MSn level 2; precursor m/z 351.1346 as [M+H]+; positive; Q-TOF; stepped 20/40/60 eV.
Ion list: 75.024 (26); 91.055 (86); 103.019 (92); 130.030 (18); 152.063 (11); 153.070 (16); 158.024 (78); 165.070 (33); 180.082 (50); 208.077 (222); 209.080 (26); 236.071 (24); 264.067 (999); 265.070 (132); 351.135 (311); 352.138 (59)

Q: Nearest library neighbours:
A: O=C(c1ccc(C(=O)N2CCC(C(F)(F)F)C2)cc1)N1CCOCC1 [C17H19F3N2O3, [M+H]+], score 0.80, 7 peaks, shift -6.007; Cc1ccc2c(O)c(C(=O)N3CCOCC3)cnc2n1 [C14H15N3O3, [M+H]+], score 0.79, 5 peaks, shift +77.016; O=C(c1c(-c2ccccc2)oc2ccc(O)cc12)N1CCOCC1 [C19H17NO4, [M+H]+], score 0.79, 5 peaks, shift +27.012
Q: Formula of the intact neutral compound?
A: C20H18N2O4
Q: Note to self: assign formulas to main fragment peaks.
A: 264.067 C16H10NO3+; 208.077 C14H10NO+; 158.024 C9H4NO2+; 103.019 C7H3O+; 91.055 C7H7+
Q: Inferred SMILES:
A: O=C(c1ccc2c(c1)C(=O)N(Cc1ccccc1)C2=O)N1CCOCC1
